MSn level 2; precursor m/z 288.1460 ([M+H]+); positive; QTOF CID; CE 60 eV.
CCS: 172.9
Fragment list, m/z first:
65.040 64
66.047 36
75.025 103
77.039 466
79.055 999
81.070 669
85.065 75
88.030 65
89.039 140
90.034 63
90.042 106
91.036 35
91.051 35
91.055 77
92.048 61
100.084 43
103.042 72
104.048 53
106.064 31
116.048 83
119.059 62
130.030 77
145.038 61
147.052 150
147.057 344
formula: C14H17N5O2
name: 4-{2-[(oxan-2-yl)methyl]-2H-1,2,3,4-tetrazol-5-yl}benzamide
smiles: NC(=O)c1ccc(-c2nnn(CC3CCCCO3)n2)cc1
